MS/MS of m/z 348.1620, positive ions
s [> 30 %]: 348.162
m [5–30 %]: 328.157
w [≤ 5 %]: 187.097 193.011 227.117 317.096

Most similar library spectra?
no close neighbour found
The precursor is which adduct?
[M+H]+
Candidate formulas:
C20H18FN5 (+0.3 ppm), C19H25NO3S (-2.3 ppm), C17H19F2N5O (-3.0 ppm); 27 CHNOPSFCl formulas within 5 ppm
Which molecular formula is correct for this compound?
C17H19F2N5O
Known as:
2,2-difluoro-1-{4-[3-(pyridin-3-yl)-1H-pyrazol-5-yl]piperazin-1-yl}pent-4-en-1-one
What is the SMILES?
C=CCC(F)(F)C(=O)N1CCN(c2cc(-c3cccnc3)[nH]n2)CC1
Instrument:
Orbitrap ID-X
CE:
NCE 20
